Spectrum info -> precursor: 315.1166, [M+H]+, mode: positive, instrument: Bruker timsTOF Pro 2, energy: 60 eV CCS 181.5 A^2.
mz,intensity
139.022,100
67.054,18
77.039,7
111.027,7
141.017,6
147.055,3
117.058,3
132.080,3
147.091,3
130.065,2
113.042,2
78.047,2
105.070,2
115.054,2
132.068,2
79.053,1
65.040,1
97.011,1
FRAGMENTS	147.055 C8H7N2O+; 139.022 C7H7OS+; 117.058 C8H7N+; 111.027 C6H7S+; 77.039 C6H5+
FORMULA	C17H18N2O2S
RDBE	10
SMILES	Cc1cc(C(=O)Nc2ccc3c(c2)CCCC(=O)N3)sc1C
